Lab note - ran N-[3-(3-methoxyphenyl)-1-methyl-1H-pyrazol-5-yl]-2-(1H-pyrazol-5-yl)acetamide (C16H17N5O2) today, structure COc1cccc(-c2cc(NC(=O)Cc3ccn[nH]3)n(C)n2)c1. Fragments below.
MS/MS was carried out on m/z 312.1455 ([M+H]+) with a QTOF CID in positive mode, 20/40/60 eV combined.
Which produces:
strong (>30%): 204.1137 230.0929 312.1460
medium (5-30%): 81.0449 83.0241 146.0673 160.0808 161.0946 172.0535 187.0763 189.0902 215.0694
weak (<5%): 148.0760 186.0664
